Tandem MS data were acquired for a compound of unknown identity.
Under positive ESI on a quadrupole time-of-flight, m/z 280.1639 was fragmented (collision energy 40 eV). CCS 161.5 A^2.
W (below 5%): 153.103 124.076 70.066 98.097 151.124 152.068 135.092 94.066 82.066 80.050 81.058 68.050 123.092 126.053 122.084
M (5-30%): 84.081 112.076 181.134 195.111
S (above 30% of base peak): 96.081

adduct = [M+H]+
formula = C12H20F3N3O
smiles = O=C(CN1CCCC(NCC(F)(F)F)C1)NC1CC1
